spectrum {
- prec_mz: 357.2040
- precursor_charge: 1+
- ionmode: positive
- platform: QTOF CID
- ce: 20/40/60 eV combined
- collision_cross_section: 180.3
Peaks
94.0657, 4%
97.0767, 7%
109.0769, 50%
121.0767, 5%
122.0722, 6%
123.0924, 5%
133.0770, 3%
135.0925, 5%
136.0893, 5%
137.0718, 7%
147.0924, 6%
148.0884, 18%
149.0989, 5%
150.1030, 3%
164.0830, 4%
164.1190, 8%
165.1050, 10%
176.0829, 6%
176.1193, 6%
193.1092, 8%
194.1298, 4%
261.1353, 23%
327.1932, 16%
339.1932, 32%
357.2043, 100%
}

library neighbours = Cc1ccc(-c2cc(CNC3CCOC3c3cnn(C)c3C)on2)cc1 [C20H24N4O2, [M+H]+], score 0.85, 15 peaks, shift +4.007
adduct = [M+H]+
formula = C18H24N6O2
groups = secondary amine; pyrazole
smiles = O1CCC(NCc2cc(-c3cnn(C)c3C)no2)C1c1cnn(C)c1C
